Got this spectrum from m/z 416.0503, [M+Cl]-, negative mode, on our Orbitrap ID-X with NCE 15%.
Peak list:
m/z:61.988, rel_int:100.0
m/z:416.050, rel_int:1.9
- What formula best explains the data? C16H14ClF2N5O2
